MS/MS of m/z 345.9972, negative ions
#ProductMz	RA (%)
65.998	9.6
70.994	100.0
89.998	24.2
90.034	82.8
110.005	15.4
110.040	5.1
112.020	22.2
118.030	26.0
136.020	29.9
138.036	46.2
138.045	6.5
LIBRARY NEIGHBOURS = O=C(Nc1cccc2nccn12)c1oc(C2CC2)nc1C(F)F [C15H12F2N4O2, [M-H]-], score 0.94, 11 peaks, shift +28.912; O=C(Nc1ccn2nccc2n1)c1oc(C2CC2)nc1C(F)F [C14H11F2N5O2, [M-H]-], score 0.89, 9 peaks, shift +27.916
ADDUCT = [M-H]-
NEUTRAL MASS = 347.0040
CANDIDATE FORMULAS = C16H4F3NO5 (+0.9 ppm), C13H9Cl2F2N3O2 (+1.4 ppm), C12H14NO5PS2 (-1.8 ppm), C14H4ClF2N5O2 (+6.7 ppm), C9H9F4N3O3S2 (+6.7 ppm); 112 CHNOPSFCl formulas within 10 ppm
FORMULA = C13H9Cl2F2N3O2
FRAGMENTS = 138.036 C7H5FNO-, 136.020 C7H3FNO-, 90.034 C6H4N-
SMILES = c1(Cl)cc(Cl)cnc1NC(=O)c1oc(C2CC2)nc1C(F)F
INSTRUMENT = Bruker timsTOF Pro 2
COLLISION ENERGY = 60 eV
CCS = 176.2
